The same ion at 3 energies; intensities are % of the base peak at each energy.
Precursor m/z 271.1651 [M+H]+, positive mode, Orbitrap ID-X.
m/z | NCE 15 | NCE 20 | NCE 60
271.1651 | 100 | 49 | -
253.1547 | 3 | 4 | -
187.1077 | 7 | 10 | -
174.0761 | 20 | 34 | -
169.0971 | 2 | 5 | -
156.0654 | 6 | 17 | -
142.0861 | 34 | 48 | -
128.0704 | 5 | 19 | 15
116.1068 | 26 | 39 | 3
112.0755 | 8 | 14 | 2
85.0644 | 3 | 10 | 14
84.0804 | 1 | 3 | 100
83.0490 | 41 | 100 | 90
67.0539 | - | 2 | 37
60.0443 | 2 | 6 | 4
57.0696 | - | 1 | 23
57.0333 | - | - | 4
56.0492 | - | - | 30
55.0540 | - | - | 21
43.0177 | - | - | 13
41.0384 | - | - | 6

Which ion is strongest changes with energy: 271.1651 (C13H23N2O4+) at the low end, 84.0804 (C5H10N+) at the high end.
Label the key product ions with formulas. 156.0654 C7H10NO3+; 142.0861 C7H12NO2+; 128.0704 C6H10NO2+; 116.1068 C6H14NO+; 112.0755 C6H10NO+; 85.0644 C5H9O+; 84.0804 C5H10N+; 83.0490 C5H7O+
Based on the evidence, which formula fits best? C13H22N2O4
Top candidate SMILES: C1(N(C)C(=O)N2CCCC(C(=O)O)C2)CCOCC1
